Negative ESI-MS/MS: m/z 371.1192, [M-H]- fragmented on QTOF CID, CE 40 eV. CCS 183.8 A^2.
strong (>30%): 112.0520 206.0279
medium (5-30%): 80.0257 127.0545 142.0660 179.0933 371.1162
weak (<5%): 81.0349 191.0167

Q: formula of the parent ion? C18H19N4O3S-. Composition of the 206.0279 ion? C10H8NO2S-. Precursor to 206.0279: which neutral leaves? C8H11N3O. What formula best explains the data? C18H20N4O3S. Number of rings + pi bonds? 11. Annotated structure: COCc1nc2n(n1)CCCC2NS(=O)(=O)c1cccc2ccccc12.
